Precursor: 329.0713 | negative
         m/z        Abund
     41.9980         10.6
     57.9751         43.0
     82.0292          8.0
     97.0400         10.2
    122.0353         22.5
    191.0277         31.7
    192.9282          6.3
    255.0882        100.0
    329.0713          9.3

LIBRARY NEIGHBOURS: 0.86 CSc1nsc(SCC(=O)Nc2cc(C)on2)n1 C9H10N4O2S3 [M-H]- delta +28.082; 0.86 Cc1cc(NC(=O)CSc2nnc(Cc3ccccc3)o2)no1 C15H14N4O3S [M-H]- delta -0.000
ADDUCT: [M-H]-
CANDIDATE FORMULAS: C15H14N4O3S (-0.3 ppm), C13H16F2N4S2 (+0.4 ppm), C10H17F3N4OS2 (-3.1 ppm), C9H17Cl2FN6O2 (+3.5 ppm); 41 CHNOPSFCl formulas within 5 ppm
FORMULA: C15H14N4O3S
FRAGMENTS: 191.0277 C9H7N2OS-, 97.0400 C4H5N2O-, 82.0292 C4H4NO-, 57.9751 CNS-, 41.9980 CNO-
GROUPS: amide, thioether, benzene ring
SMILES: Cc1cc(NC(=O)CSc2nnc(-c3ccccc3C)o2)no1
INSTRUMENT: Orbitrap ID-X
COLLISION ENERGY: merged NCE 15/20/60
